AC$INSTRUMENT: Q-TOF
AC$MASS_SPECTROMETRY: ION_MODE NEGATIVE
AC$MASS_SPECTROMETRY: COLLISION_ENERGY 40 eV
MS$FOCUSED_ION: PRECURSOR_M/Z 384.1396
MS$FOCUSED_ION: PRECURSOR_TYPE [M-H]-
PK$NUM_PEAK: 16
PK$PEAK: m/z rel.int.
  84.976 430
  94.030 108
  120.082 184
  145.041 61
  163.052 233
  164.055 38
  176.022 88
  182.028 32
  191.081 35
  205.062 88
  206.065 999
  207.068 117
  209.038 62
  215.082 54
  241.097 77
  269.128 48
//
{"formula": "C20H23N3O3S", "smiles": "O=C(Nc1ccc(C)c(C)c1)C1CSCN1C(=O)c1cccnc1OCC"}
